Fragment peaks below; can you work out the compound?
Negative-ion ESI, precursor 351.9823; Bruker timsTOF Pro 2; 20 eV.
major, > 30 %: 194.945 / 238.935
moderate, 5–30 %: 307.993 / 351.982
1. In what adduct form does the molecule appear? [M-H]-
2. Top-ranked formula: C14H12BrNO5
3. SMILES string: O=C(O)C1COCCN1C(=O)c1cc2cc(Br)ccc2o1
